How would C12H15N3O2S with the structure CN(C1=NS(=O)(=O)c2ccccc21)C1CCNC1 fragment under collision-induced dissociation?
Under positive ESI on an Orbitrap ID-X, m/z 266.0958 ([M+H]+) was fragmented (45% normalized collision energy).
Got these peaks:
30-100% | 70.0650 [C4H8N+]
5-30% | 41.0386 [C3H5+] / 68.0493 [C4H6N+] / 69.0445 [C3H5N2+] / 137.0053 / 155.0159 / 197.0380 [C8H9N2O2S+] / 205.0433 [C10H9N2OS+] / 223.0539 [C10H11N2O2S+] / 235.0538 [C11H11N2O2S+] / 237.0695 [C11H13N2O2S+] / 266.0961 [C12H16N3O2S+]
